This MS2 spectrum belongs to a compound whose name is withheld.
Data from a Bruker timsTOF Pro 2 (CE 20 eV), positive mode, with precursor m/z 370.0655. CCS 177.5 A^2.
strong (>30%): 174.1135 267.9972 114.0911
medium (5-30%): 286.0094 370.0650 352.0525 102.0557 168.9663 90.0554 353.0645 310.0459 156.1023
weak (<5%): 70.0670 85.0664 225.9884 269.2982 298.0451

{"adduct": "[M+H]+", "neutral_mass": "369.0576", "precursor_ion": "C16H21BrNO4+", "fragments": "267.9972 C11H11BrNO2+; 174.1135 C8H16NO3+; 114.0911 C6H12NO+", "formula": "C16H20BrNO4", "rdbe": "7", "groups": "carboxylic acid; amide; benzene ring; aryl bromide", "smiles": "O=C(O)CCN(C(=O)Cc1ccc(Br)cc1)C1CCOCC1"}
